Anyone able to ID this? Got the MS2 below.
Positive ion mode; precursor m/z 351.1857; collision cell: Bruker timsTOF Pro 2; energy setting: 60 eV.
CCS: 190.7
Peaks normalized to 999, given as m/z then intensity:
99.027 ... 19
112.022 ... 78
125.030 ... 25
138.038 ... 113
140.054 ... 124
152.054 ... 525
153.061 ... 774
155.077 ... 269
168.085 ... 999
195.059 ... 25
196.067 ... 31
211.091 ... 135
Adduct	[M+H]+
Fragments	211.091 C10H15N2OS+, 168.085 C9H14NS+, 155.077 C8H13NS+, 153.061 C8H11NS+, 152.054 C8H10NS+
Formula	C17H26N4O2S
Smiles	CC(C)(C)c1csc(CCNC(=O)N2CC(=O)N(CC3CC3)C2)n1
Name	N-[2-(4-tert-butyl-1,3-thiazol-2-yl)ethyl]-3-(cyclopropylmethyl)-4-oxoimidazolidine-1-carboxamide
